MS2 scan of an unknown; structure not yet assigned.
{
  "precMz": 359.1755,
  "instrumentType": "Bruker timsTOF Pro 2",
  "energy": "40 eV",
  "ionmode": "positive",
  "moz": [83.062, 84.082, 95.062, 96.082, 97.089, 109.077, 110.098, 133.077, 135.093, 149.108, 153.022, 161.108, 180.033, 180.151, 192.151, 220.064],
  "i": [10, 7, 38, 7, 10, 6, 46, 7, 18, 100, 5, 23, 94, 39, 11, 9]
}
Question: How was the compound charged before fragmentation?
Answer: [M+H]+
Question: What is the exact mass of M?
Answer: 358.1673
Question: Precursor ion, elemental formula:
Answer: C18H24ClN6+
Question: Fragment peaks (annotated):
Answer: 220.064 C11H11ClN3+, 180.151 C10H18N3+, 180.033 C8H7ClN3+, 110.098 C7H12N+, 97.089 C6H11N+, 96.082 C6H10N+, 95.062 C5H7N2+, 83.062 C4H7N2+
Question: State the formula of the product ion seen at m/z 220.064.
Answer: C11H11ClN3+
Question: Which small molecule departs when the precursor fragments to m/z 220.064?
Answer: C7H13N3
Question: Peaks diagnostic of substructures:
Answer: 84.082 = tetrahydropyridinium (piperidine type)
Question: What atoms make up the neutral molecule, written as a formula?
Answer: C18H23ClN6
Question: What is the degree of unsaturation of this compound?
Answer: 10
Question: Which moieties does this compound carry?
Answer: tertiary amine; aniline nitrogen; nitrile; pyridine; piperidine; pyrazole; aryl chloride
Question: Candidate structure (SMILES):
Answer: Cc1c(Cl)cnc(NCC2CCCN(C)C2c2ccnn2C)c1C#N
